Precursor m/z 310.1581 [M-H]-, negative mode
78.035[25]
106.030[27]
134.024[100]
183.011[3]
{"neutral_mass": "311.1634", "formula": "C18H21N3O2", "precursor_ion": "C18H20N3O2-", "groups": "amide; benzene ring; pyrimidine", "name": "N-[4-(butan-2-yloxy)phenyl]-2-cyclopropylpyrimidine-4-carboxamide", "smiles": "N(C(=O)c1ccnc(C2CC2)n1)c1ccc(OC(C)CC)cc1", "instrument": "Bruker timsTOF Pro 2", "collision_energy": "60 eV", "ccs": "189.2"}
